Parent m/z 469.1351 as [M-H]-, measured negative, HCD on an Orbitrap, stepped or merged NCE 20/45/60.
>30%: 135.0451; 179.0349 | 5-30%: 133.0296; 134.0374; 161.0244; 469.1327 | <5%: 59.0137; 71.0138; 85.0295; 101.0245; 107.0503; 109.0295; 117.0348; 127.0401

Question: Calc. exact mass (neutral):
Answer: 470.1424
Question: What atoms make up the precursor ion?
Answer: C21H25O12-
Question: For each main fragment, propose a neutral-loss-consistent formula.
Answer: 179.0349 C9H7O4-, 161.0244 C9H5O3-, 135.0451 C8H7O2-, 134.0374 C8H6O2-, 133.0296 C8H5O2-, 109.0295 C6H5O2-
Question: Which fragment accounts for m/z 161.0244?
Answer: C9H5O3-
Question: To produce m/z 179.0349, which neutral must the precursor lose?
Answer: C12H18O8
Question: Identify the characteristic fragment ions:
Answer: 179.0349 = caffeate
Question: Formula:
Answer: C21H26O12
Question: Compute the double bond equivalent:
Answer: 9
Question: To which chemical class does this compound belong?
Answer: Phenylpropanoids and polyketides > Cinnamic acids and derivatives > Hydroxycinnamic acids and derivatives
Question: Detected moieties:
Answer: ester, phenol, alcohol, glycoside, benzene ring
Question: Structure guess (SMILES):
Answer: O=C(C=Cc1ccc(O)c(O)c1)OC1C(O)C=CC(OC2OC(CO)C(O)C(O)C2O)C1O
